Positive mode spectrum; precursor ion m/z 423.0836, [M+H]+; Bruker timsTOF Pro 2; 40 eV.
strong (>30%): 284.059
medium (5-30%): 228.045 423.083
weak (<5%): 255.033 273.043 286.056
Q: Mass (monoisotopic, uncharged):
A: 422.0757
Q: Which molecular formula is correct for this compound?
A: C19H14ClF3N4O2
Q: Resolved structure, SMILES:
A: O=C1CN(C(=O)c2ccc3ncn(-c4ccc(Cl)cc4)c3c2)CN1CC(F)(F)F
Q: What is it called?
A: 1-[1-(4-chlorophenyl)-1H-1,3-benzodiazole-6-carbonyl]-3-(2,2,2-trifluoroethyl)imidazolidin-4-one
